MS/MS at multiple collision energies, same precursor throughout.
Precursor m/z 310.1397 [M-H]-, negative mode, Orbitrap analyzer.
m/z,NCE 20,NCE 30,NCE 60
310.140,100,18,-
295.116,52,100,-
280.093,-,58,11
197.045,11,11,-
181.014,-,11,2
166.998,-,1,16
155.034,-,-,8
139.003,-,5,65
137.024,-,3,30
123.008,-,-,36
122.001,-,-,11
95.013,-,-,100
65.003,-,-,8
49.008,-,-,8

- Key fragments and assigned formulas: 295.116 C13H17N3O5-; 280.093 C12H14N3O5-; 197.045 C9H9O5-; 181.014 C8H5O5-; 137.024 C7H5O3-
- Molecular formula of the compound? C14H21N3O5
- Compound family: Benzenoids > Benzene and substituted derivatives > Benzoic acids and derivatives
- Inferred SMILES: COc1cc(C(=O)OCCCCN=C(N)N)cc(OC)c1O
- Identity: Leonurine
- Associated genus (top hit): Leonurus
